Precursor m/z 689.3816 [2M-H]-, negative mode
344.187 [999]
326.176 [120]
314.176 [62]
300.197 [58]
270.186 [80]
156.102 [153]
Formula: C20H27NO4
Fragments: 344.187 C20H26NO4-; 326.176 C20H24NO3-; 314.176 C19H24NO3-; 300.197 C19H26NO2-; 270.186 C18H24NO-; 156.102 C8H14NO2-
Groups: carboxylic acid, amide, benzene ring, piperidine
Smiles: O=C(O)CCC1CCCN(C(=O)C2CCCOC2c2ccccc2)C1
Instrument: Bruker timsTOF Pro 2
Collision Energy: 60 eV
Ccs: 253.3
